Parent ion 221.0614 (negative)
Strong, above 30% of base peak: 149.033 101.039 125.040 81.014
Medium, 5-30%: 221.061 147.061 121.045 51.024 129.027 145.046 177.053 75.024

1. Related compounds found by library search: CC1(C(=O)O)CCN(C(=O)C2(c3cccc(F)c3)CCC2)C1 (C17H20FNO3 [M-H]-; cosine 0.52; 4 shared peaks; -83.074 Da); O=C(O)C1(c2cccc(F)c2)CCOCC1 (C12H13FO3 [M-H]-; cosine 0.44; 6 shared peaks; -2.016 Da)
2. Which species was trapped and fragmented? [M-H]-
3. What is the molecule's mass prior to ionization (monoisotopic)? 222.0692
4. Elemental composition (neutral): C12H11FO3
5. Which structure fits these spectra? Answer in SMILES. O=C(O)C1C2CC1(c1cccc(F)c1)CO2
6. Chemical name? 4-(3-Fluorophenyl)-2-oxabicyclo[2.1.1]hexane-5-carboxylic acid
7. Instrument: Orbitrap ID-X, MSn scans merged into one pseudo-MS2
8. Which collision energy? NCE 20/30/40/60 merged
